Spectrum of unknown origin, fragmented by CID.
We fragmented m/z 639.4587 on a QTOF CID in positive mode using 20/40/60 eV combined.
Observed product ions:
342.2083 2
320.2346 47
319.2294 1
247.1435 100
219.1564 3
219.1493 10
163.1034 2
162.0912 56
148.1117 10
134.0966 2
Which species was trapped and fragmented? [2M+H]+
Which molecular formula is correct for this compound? C18H29N3O2
Give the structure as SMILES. CCN(CC(=O)NC(C)(C)C)C(=O)c1cccc(NC(C)C)c1
